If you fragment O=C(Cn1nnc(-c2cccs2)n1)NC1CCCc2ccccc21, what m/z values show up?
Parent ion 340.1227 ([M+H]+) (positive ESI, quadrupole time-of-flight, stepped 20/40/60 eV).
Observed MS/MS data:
# ABUNDANT, above 30% of base peak
131.0861 [C10H11+]
# LESS ABUNDANT, 5-30%
91.0546 [C7H7+], 128.0626 [C10H8+], 129.0700 [C10H9+], 143.0859, 340.1235 [C17H18N5OS+]
# LOW ABUNDANCE, below 5%
110.0063, 116.0622 [C9H8+]
CCS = 189.0
